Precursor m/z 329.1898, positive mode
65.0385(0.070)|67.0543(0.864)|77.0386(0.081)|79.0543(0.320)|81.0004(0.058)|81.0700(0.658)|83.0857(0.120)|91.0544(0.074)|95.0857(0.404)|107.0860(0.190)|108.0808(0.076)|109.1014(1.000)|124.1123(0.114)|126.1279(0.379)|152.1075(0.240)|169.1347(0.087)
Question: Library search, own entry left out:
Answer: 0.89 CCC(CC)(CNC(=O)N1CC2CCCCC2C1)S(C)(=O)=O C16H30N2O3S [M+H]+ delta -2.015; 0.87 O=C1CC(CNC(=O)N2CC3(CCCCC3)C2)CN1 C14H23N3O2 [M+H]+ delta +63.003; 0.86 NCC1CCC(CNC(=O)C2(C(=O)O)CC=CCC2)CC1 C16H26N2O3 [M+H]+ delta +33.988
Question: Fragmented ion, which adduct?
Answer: [M+H]+
Question: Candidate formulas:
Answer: C16H28N2O3S (+1.4 ppm), C14H30F2N2S2 (+2.1 ppm), C13H26F2N2O5 (+4.7 ppm), C16H28F4S (-6.9 ppm), C18H26F2O3 (-7.5 ppm); 34 CHNOPSFCl formulas within 10 ppm
Question: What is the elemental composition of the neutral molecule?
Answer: C16H28N2O3S
Question: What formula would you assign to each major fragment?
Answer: 109.1014 C8H13+, 81.0700 C6H9+, 67.0543 C5H7+
Question: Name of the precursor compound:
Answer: N-(3-methanesulfonylcyclohexyl)-octahydro-1H-isoindole-2-carboxamide
Question: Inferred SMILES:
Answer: CS(=O)(=O)C1CCCC(NC(=O)N2CC3CCCCC3C2)C1
Question: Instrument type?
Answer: Bruker timsTOF Pro 2
Question: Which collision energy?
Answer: 60 eV
Question: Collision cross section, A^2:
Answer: 176.2
